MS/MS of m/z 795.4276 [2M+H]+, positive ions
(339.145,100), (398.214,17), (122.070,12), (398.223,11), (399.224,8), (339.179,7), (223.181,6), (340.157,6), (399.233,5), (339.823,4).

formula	C21H27N5O3
fragments	339.145 C18H19N4O3+, 122.070 C6H8N3+
smiles	C(=O)(c1cnc2c(cnn2C)c1OC)N(CCN(C)C)Cc1cccc(OC)c1
instrument	Bruker timsTOF Pro 2
collision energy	40 eV
ccs	273.0
